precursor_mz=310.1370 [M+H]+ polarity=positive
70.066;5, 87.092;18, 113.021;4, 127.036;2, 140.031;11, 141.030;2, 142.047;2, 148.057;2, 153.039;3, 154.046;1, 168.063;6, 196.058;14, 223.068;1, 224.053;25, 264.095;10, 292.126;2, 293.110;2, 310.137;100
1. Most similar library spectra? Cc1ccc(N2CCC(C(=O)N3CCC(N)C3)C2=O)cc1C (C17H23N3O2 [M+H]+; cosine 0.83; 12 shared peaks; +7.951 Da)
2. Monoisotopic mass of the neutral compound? 309.1289
3. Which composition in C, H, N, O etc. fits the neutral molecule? C15H17F2N3O2
4. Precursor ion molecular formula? C15H18F2N3O2+
5. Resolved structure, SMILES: Fc1ccc(N2CCC(C(=O)N3CCC(N)C3)C2=O)cc1F
6. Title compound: 3-(3-aminopyrrolidine-1-carbonyl)-1-(3,4-difluorophenyl)pyrrolidin-2-one
7. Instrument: Bruker timsTOF Pro 2
8. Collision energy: stepped 20/40/60 eV
9. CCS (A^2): 173.5
